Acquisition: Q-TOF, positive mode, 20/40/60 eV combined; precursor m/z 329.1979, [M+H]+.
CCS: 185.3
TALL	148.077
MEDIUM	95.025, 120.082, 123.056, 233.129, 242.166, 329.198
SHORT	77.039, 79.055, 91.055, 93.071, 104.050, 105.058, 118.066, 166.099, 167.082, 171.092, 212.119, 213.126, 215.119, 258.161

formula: C18H24N4O2
smiles: CCn1cc(C2CN(C(=O)c3ccc(N(C)C)cc3)CCO2)cn1
